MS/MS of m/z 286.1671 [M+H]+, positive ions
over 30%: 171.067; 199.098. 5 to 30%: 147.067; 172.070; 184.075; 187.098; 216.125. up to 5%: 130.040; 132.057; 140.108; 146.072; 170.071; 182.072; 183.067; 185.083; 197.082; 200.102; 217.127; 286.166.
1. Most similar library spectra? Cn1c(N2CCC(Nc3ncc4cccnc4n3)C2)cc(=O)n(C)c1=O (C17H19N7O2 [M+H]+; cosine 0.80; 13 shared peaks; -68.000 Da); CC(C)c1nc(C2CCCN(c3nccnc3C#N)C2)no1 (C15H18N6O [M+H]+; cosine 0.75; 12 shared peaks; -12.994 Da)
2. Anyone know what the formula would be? C15H19N5O
3. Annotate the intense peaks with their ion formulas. 216.125 C11H14N5+, 199.098 C11H11N4+, 187.098 C10H11N4+, 171.067 C9H7N4+, 147.067 C7H7N4+
4. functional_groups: amide, pyridine, pyrrolidine
5. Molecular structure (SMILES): CC(C)C(=O)N1CCC(Nc2ccc3nccnc3n2)C1
6. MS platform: Bruker timsTOF Pro 2
7. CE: 40 eV
8. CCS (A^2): 161.7
